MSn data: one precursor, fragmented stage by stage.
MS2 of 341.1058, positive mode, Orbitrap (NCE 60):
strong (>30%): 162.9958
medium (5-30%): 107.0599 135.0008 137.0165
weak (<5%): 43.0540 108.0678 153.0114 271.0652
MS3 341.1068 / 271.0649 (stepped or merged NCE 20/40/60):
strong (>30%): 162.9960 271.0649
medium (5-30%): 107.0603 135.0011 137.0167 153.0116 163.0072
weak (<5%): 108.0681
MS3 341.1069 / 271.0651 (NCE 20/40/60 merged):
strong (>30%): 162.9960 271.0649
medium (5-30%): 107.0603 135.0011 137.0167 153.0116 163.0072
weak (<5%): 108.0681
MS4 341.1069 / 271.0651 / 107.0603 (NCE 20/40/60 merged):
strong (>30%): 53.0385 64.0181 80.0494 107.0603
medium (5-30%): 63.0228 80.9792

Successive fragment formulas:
C17H17N4O2S+, minus C4H6O gives C13H11N4OS+, minus C7H4N2OS gives C6H7N2+
1. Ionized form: [M+H]+
2. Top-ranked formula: C17H16N4O2S
3. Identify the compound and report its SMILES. CCCC(=O)Nc1ccc(NC(=O)c2ccc3nsnc3c2)cc1
